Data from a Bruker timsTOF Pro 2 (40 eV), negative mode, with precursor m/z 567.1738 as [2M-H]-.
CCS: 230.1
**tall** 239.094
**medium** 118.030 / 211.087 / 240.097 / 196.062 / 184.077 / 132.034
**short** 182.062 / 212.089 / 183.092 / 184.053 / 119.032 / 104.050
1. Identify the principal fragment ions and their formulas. 239.094 C13H11N4O-, 118.030 C7H4NO-
2. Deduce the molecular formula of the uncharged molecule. C14H12N4O3
3. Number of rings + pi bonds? 11
4. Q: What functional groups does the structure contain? carboxylic acid, benzene ring
5. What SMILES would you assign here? Cn1nncc1C=C(CC(=O)O)c1nc2ccccc2o1
